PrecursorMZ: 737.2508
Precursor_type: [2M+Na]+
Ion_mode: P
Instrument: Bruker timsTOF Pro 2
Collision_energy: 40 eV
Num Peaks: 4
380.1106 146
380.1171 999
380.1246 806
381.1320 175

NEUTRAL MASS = 357.1300
FORMULA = C16H18F3N3O3
PRECURSOR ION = C32H36F6N6NaO6+
RDBE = 8
